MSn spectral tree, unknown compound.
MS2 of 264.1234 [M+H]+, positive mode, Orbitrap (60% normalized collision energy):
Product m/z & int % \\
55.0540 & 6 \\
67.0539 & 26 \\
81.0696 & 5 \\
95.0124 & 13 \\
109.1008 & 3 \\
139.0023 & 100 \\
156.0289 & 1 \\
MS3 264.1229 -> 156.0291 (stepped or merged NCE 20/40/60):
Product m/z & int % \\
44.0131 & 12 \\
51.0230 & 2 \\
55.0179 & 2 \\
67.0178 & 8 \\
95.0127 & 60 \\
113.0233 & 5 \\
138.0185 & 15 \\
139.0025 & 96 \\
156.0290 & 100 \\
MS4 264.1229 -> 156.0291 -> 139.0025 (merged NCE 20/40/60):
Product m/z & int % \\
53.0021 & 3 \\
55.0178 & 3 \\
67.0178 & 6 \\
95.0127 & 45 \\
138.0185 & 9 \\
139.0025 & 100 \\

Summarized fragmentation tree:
C14H18NO4+ -(C8H12)-> C6H6NO4+ -(H3N)-> C6H3O4+
1. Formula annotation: C14H17NO4
2. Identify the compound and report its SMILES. O=C(O)c1ccc(C(=O)N2CC3CCCCC3C2)o1
